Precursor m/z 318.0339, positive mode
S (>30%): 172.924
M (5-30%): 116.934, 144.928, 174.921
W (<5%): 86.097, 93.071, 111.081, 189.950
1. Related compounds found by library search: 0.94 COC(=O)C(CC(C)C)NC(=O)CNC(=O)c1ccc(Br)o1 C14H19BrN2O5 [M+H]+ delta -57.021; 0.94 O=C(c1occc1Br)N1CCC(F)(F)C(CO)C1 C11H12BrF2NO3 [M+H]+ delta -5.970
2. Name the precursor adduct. [M+H]+
3. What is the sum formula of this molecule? C12H16BrNO4
4. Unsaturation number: 5
5. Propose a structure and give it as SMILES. CC(C)CC(CC(=O)O)NC(=O)c1coc(Br)c1
6. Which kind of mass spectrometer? Bruker timsTOF Pro 2
7. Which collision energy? 40 eV
8. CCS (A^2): 165.2
